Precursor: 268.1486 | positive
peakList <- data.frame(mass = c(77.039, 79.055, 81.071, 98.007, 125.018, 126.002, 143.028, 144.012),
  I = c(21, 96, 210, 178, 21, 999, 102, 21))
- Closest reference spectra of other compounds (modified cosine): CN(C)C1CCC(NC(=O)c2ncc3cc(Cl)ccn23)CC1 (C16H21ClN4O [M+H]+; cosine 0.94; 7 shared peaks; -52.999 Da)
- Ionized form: [M+H]+
- Mass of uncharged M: 267.1405
- What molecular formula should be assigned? C13H21N3OS
- What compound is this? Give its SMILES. Cc1cc(C(=O)NC2CCC(N(C)C)CC2)ns1
- Instrument: Bruker timsTOF Pro 2
- Which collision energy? 40 eV
- Collision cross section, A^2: 173.1
